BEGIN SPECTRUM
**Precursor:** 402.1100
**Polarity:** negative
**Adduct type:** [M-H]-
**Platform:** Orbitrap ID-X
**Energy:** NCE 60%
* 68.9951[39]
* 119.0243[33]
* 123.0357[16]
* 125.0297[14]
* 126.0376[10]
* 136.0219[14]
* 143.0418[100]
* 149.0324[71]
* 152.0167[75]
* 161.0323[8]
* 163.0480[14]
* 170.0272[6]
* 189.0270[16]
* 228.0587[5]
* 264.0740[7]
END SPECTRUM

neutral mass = 403.1177
formula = C17H20F3N3O3S
smiles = Cc1sc(NC(=O)Cn2nc(C(F)(F)F)cc2C)c(C(=O)OC(C)C)c1C
